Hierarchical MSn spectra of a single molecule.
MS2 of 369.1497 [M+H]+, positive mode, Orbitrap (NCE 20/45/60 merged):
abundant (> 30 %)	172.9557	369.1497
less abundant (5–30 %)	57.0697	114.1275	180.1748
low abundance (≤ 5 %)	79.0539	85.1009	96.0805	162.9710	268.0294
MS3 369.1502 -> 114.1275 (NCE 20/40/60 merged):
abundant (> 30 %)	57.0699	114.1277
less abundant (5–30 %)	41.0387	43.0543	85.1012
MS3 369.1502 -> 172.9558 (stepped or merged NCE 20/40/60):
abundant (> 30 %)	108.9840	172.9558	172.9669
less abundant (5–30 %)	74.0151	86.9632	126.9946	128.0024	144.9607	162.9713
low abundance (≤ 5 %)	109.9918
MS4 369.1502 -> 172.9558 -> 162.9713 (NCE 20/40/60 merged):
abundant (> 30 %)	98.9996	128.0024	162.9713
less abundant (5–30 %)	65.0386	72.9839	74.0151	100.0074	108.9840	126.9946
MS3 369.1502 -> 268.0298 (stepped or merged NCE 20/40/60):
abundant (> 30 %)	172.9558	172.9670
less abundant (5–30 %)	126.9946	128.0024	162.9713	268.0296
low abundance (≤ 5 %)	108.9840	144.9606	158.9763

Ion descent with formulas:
C19H27Cl2N2O+ -(C12H11Cl2NO)-> C7H16N+
C19H27Cl2N2O+ -(C12H24N2)-> C7H3Cl2O+
C19H27Cl2N2O+ -(C6H15N)-> C13H12Cl2NO+
Formula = C19H26Cl2N2O
Smiles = CC(C)(C)CCN1CC2C(CNC(=O)c3cc(Cl)cc(Cl)c3)C2C1
